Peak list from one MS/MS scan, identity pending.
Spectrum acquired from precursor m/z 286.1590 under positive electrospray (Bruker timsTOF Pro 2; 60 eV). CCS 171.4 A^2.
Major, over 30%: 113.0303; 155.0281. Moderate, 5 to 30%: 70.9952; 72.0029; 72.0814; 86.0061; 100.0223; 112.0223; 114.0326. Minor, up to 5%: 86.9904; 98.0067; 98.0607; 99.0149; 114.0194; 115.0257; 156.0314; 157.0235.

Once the [M+H]+ adduct is accounted for, M = 286.1590 - 1.0073 = 285.1517 Da.
Within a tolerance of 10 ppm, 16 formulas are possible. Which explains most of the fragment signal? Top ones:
C13H23N3O2S +2.2 ppm, 91%
C11H25FNO4P +4.2 ppm, 27%
C8H24ClN7S +5.2 ppm, 28%
C10H21F2N3O4 +6.0 ppm, 24%
The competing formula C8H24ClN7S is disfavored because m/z 98.0607, explained by C13H23N3O2S as C5H8NO+, is not a subformula ion of it.
The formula C13H23N3O2S best accounts for the observed fragments, at +2.2 ppm and RDBE 4.
Which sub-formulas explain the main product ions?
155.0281 C6H7N2OS+, loss of C7H17NO
113.0303 C5H7NS+, loss of C8H17N2O2
112.0223 C5H6NS+, loss of C8H18N2O2
100.0223 C4H6NS+, loss of C9H18N2O2
98.0607 C5H8NO+, loss of C8H16N2OS
86.0061 C3H4NS+, loss of C10H20N2O2
72.0814 C4H10N+, loss of C9H14N2O2S
Bond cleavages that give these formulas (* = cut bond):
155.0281 *C(=O)NCc1cnc(C)s1
113.0303 *Cc1cnc(C)s1
112.0223 *Cc1cnc(C)s1
100.0223 *c1cnc(C)s1
Taken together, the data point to 3-(2-hydroxy-2-methylpropyl)-1-[(2-methyl-1,3-thiazol-5-yl)methyl]-3-(propan-2-yl)urea (C13H23N3O2S; Cc1ncc(CNC(=O)N(CC(C)(C)O)C(C)C)s1).
